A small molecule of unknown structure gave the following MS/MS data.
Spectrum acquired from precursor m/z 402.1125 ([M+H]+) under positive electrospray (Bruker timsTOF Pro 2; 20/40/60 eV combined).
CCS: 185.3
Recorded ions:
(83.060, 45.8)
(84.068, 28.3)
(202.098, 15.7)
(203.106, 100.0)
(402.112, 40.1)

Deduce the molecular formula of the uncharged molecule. C19H19N3O5S. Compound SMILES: COC(=O)c1cccc(S(=O)(=O)Nc2c(C)n(C)n(-c3ccccc3)c2=O)c1.
